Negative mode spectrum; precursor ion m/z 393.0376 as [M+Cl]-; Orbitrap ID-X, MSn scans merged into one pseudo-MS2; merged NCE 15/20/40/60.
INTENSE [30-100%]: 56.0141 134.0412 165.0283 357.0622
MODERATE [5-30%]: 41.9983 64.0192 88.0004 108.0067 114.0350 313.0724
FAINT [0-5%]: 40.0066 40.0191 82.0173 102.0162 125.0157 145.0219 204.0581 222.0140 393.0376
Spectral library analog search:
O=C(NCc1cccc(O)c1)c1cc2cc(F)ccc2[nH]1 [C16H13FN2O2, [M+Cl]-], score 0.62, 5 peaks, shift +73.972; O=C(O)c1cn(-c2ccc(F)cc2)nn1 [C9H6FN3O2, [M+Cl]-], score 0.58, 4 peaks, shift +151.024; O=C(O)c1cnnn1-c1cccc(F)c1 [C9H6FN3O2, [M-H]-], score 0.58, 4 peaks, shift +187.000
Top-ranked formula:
C14H10F4N4O3
Note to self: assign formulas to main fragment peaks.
357.0622 C14H9F4N4O3-; 165.0283 C5H4F3N2O-; 41.9983 CNO-
Contained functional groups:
benzene ring, trifluoromethyl, aryl fluoride
Top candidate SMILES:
O=c1onc(Cc2ccc(F)cc2)n1Cc1nc(CC(F)(F)F)no1
